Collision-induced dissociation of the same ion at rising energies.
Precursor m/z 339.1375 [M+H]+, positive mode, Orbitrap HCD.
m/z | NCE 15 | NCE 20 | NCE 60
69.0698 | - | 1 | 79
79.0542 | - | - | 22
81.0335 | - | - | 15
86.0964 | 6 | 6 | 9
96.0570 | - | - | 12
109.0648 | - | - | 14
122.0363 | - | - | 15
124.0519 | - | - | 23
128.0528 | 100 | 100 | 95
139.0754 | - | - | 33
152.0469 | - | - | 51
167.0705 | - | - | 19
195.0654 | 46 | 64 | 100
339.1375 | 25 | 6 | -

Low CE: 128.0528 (C6H10NS+) most intense. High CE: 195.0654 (C10H11O4+) most intense.
Fragments: 195.0654 C10H11O4+; 167.0705 C9H11O3+; 152.0469 C8H8O3+; 139.0754 C8H11O2+; 128.0528 C6H10NS+; 124.0519 C7H8O2+; 122.0363 C7H6O2+; 109.0648 C7H9O+
Formula: C16H22N2O4S
Smiles: c1(OC)cc(C(=O)NC(=S)N2CCCCC2)cc(OC)c1OC
Name: 3,4,5-trimethoxy-N-(1-piperidinylcarbothioyl)benzamide
